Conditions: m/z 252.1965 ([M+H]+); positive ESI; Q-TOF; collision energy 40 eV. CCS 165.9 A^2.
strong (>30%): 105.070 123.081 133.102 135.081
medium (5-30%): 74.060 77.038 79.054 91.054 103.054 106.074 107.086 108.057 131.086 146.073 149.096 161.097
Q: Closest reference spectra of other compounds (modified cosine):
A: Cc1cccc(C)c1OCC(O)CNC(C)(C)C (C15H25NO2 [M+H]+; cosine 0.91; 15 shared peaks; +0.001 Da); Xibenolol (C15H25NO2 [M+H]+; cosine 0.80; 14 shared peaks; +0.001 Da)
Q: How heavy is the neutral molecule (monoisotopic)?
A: 251.1885
Q: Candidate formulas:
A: C8H25N7S (0.0 ppm), C12H26FNO3 (-1.8 ppm), C15H25NO2 (+2.8 ppm), C10H26ClN5 (+6.2 ppm), C8H22FN7O (+8.9 ppm)
Q: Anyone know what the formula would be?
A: C15H25NO2
Q: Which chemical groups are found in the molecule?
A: alcohol; secondary amine; benzene ring
Q: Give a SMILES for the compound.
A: Cc1cc(C)cc(OCC(O)CNC(C)(C)C)c1
Q: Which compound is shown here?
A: 1-(tert-butylamino)-3-(3,5-dimethylphenoxy)propan-2-ol
